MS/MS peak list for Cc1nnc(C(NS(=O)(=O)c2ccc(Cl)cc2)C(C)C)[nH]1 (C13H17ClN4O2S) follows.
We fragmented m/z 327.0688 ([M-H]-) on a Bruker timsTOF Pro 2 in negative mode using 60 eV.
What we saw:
189.974; 1000 / 126.996; 70
126.012; 955 / 79.981; 795
78.973; 381 / 77.965; 397
63.965; 60
